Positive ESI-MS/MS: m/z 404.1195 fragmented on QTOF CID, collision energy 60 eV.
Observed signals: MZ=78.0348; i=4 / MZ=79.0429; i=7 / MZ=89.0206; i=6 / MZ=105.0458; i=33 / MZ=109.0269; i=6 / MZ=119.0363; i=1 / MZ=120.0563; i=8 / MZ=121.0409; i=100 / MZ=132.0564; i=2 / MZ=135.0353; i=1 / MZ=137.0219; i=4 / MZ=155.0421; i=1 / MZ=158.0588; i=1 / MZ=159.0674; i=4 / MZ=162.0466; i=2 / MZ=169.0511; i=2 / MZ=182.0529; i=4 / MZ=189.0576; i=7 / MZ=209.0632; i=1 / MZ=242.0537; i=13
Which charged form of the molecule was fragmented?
[M+H]+
What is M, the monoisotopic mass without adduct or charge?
403.1117
What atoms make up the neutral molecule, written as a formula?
C16H12F3N9O
Peak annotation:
242.0537 C10H7F3N3O+; 109.0269 C4H4F3+; 89.0206 C4H3F2+
What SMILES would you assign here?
FC(F)(F)C1(c2nc(-c3ccncc3)no2)CCN(c2nccn3nnnc23)C1
